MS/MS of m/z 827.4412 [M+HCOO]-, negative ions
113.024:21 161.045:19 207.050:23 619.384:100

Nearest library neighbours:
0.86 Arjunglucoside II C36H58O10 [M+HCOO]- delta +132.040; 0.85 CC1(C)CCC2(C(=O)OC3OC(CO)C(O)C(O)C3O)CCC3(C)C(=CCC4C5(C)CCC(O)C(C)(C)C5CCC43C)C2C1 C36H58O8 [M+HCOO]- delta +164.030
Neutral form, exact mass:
782.4453
Formula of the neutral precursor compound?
C41H66O14
Which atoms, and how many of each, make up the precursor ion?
C42H67O16-
Key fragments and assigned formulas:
619.384 C35H55O9-; 207.050 C7H11O7-; 161.045 C6H9O5-; 113.024 C5H5O3-
Class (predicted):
Prenol lipids / Terpene glycosides
Biosynthetic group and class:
Terpenoids / Triterpenoids / Oleanane triterpenoids
Putative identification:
3-Ara-28-Glc-Bayogenin
Proposed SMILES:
CC1(C)CCC2(C(=O)OC3OC(CO)C(O)C(O)C3O)CCC3(C)C(=CCC4C5(C)CC(O)C(OC6OCC(O)C(O)C6O)C(C)(CO)C5CCC43C)C2C1
Genus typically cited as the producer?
Medicago
Instrument:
Orbitrap ID-X
Energy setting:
NCE 20%
